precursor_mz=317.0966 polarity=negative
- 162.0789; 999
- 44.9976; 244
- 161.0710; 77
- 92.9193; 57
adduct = [M-H]-
candidate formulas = C16H18N2O3S (+0.2 ppm), C14H20FO5P (+2.0 ppm), C12H22F3O2PS (+2.7 ppm), C11H19ClN6OS (+2.9 ppm), C9H21ClFN4O3P (+4.7 ppm); 34 CHNOPSFCl formulas within 5 ppm
formula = C16H18N2O3S
precursor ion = C16H17N2O3S-
smiles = CNC(=O)Cc1ccc(NS(=O)(=O)Cc2ccccc2)cc1
instrument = Orbitrap ID-X
collision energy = NCE 60
